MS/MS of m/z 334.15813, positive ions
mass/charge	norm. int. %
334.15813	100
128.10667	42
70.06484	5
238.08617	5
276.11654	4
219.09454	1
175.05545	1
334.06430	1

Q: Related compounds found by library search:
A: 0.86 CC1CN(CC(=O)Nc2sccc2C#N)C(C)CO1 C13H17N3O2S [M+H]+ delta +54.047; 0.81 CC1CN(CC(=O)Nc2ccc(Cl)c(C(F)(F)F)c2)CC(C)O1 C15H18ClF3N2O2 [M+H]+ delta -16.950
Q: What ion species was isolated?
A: [M+H]+
Q: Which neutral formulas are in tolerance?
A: C17H23N3O2S (-0.7 ppm), C10H23N9S2 (-2.8 ppm), C10H20FN9OS (+3.9 ppm); 24 CHNOPSFCl formulas within 5 ppm
Q: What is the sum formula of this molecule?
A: C17H23N3O2S
Q: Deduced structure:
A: CC1CN(CC(=O)Nc2sc3c(c2C#N)CCCC3)CC(C)O1
Q: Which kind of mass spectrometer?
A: Orbitrap ID-X
Q: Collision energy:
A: NCE 20
